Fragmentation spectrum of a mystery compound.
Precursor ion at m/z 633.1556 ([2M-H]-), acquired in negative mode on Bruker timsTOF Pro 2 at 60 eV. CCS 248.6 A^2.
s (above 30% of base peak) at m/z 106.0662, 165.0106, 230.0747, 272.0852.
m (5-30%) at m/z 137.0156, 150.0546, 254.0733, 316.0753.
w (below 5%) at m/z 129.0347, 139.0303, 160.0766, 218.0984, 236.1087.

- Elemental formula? C17H16ClNO3
- SMILES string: Cc1ccc(C(=O)O)cc1NC(=O)CCc1cccc(Cl)c1
